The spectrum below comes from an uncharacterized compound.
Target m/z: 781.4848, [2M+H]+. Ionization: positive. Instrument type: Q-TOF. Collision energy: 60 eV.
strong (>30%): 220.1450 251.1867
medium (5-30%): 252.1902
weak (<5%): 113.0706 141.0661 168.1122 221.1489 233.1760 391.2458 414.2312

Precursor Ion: C38H61N12O6+
Formula: C19H30N6O3
Rdbe: 8
Smiles: CC(C)n1ccc(C(=O)N(C)CC2CCCN2C(=O)CN2CCCNC2=O)n1
